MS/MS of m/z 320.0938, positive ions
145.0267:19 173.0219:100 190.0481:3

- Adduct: [M+H]+
- Elemental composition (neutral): C14H16F3NO2S
- Canonical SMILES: CS(=O)C1(CNC(=O)c2cccc(C(F)(F)F)c2)CCC1
- Instrument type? Bruker timsTOF Pro 2
- CE: 40 eV
